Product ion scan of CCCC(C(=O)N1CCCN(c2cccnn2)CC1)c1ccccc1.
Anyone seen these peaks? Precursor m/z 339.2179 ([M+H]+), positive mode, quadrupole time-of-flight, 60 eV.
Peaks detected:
strong (>30%): 91.0549
medium (5-30%): 136.0877 122.0720 108.0563
weak (<5%): 179.1298 162.1029 134.0718 124.0877 96.0564 81.0455
